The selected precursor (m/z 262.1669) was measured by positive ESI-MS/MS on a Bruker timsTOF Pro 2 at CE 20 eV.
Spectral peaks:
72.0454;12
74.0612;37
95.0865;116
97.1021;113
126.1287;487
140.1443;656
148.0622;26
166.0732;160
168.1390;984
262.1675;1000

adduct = [M+H]+
formula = C13H19N5O
smiles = CC1CCC(N(C)C(=O)Cn2cnc(C#N)n2)CC1
name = 2-(3-cyano-1H-1,2,4-triazol-1-yl)-N-methyl-N-(4-methylcyclohexyl)acetamide
